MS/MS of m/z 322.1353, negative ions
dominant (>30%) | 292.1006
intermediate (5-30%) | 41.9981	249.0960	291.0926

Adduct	[M-H]-
Formula	C19H18FN3O
Neutral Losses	CH5N (methylamine) to 291.0926
Groups	lactam; secondary amine; benzene ring; indole; aryl fluoride
Smiles	CNCc1ccc(-c2[nH]c3cc(F)cc4c3c2CCNC4=O)cc1
Name	Rucaparib
Instrument	Orbitrap ID-X
Collision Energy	NCE 60
